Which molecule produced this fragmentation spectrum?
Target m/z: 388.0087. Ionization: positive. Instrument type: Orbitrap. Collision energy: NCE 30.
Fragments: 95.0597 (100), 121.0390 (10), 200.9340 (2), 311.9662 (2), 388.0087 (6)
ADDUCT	[M+H]+
NEUTRAL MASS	387.0019
PRECURSOR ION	C17H12BrFN3O2+
FRAGMENTS	121.0390 C6H5N2O+, 95.0597 C5H7N2+
FORMULA	C17H11BrFN3O2
RDBE	13
CLASS	Organooxygen compounds / Carbonyl compounds
GROUPS	amide, ketone, benzene ring, pyridine, aryl fluoride, aryl bromide
NAME	ERK5-IN-2
SMILES	C(=O)(Nc1cccnc1)c1cc(C(=O)c2c(F)cccc2Br)c[nH]1
